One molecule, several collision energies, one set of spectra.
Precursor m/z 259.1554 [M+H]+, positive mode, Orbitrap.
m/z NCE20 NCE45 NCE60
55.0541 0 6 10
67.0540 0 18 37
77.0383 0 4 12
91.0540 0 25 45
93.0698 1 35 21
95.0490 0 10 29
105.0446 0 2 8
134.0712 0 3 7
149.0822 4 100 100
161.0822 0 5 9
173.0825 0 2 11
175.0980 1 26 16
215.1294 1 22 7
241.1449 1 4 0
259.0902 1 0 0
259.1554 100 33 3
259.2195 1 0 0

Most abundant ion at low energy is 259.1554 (C14H19N4O+); at high energy it is 149.0822 (C7H9N4+).
{"formula": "C14H18N4O", "smiles": "Cc1nnc(N2C3CCC2CC(O)C3)c(C#N)c1C"}
